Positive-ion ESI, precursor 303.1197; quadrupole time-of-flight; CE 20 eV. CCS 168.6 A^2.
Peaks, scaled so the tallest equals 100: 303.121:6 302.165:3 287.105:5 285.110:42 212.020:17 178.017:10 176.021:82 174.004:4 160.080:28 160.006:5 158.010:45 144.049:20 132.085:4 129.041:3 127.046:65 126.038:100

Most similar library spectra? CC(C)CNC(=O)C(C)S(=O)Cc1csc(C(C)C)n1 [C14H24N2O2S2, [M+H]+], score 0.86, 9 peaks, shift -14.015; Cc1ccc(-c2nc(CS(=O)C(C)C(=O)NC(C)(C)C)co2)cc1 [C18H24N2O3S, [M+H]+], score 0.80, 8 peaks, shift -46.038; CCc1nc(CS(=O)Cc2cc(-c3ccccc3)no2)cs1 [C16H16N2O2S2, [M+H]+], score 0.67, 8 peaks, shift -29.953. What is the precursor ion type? [M+H]+. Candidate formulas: C13H22N2O2S2 (+0.5 ppm), C10H23O8P (-2.1 ppm), C18H19FOS (-5.4 ppm), C11H13F3N6O (+7.0 ppm), C13H19FN2O3S (+7.9 ppm); 46 CHNOPSFCl formulas within 10 ppm. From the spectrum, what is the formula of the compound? C13H22N2O2S2. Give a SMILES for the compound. CCc1nc(CS(=O)C(C)C(=O)NCC(C)C)cs1.
